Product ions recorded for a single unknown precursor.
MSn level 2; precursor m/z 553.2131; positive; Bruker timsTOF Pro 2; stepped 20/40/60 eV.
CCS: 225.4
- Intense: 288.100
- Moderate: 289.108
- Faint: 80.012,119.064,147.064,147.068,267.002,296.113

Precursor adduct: [2M+Na]+. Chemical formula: C14H16FNO3. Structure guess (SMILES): O=C(Cc1ccccc1F)NC1CCC(C(=O)O)C1.
